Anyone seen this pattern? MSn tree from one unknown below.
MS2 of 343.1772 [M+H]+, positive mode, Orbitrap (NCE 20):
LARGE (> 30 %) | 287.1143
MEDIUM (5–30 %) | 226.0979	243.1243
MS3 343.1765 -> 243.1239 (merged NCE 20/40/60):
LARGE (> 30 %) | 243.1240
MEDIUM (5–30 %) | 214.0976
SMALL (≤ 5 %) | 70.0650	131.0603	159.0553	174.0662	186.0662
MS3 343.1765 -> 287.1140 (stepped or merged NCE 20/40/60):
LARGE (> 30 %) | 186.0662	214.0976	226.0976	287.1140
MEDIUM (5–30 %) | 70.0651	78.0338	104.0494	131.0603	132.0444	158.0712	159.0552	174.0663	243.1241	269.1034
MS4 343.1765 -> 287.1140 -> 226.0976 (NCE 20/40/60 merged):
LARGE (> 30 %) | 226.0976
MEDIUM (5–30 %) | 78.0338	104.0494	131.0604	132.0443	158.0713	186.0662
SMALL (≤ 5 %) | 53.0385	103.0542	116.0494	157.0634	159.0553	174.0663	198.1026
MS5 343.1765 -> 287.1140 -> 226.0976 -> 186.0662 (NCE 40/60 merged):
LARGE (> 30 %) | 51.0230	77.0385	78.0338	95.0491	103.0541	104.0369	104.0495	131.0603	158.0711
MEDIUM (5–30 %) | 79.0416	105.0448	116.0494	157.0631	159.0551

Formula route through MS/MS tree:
C18H23N4O3+ -(C5H8O2)-> C13H15N4O+
C18H23N4O3+ -(C4H8)-> C14H15N4O3+ -(CH3NO2)-> C13H12N3O+ -(C3H4)-> C10H8N3O+
1. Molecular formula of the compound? C18H22N4O3
2. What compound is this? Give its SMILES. CC(C)(C)OC(=O)N1CC(Cn2nc(-c3cccnc3)ccc2=O)C1
